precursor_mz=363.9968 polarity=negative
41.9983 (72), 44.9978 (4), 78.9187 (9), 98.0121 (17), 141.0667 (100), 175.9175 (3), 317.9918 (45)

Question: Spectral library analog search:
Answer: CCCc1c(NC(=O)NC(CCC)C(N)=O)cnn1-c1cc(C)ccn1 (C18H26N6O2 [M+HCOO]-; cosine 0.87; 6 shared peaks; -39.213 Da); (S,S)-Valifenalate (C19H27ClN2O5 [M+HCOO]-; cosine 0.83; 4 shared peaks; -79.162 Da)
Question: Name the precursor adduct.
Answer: [M+HCOO]-
Question: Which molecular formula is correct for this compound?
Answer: C10H14BrN3O2S
Question: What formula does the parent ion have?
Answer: C11H15BrN3O4S-
Question: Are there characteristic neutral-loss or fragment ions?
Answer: 78.9187 = bromide, 41.9983 = cyanate
Question: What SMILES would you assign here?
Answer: CC(C)C(NC(=O)Nc1cscc1Br)C(N)=O
Question: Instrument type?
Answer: Orbitrap ID-X, MSn scans merged into one pseudo-MS2
Question: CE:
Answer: merged NCE 15/20/40/60
